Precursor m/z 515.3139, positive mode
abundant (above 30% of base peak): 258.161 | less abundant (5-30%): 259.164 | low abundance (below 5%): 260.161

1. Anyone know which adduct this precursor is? [2M+H]+
2. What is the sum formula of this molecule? C15H19N3O
3. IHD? 8
4. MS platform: Bruker timsTOF Pro 2
5. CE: 20 eV
6. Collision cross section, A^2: 232.4
